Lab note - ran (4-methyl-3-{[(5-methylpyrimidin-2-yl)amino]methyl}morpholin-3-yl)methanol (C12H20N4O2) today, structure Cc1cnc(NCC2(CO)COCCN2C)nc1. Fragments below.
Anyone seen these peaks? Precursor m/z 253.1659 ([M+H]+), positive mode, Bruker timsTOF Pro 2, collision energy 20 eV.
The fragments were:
<mz>253.1666 235.1557 178.0973 160.0870 148.0870 144.1024 126.0916 122.0719 114.0916 88.0757 72.0808</mz>
<i>93.6 47.6 8.9 3.5 7.2 100.0 24.8 7.5 20.0 13.8 7.4</i>
Collision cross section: 155.0
